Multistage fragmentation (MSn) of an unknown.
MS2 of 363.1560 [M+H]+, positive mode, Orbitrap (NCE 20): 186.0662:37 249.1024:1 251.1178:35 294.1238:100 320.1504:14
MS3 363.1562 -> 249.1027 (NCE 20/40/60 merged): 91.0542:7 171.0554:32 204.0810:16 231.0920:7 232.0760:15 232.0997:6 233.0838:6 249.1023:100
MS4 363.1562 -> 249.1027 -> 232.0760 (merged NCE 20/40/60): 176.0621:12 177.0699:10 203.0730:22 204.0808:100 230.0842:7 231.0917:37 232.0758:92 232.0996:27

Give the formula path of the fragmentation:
C19H19N6O2+ -(C3H6N4O)-> C16H13N2O+ -(H3N)-> C16H10NO+
- What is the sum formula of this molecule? C19H18N6O2
- Enter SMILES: NC(=O)N1CCc2cc(NC(=O)c3ccccc3Cn3cncn3)ccc21
